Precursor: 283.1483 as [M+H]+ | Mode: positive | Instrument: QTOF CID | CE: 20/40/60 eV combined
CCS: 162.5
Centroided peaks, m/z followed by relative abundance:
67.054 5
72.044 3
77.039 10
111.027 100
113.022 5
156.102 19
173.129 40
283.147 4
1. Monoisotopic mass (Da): 282.1402
2. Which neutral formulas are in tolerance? C14H22N2O2S (+2.9 ppm), C13H27ClO2S (-3.6 ppm), C13H24ClFO3 (+4.3 ppm); 22 CHNOPSFCl formulas within 10 ppm
3. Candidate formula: C14H22N2O2S
4. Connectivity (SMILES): CC(NCC1CCC(C(=O)N(C)C)O1)c1cccs1
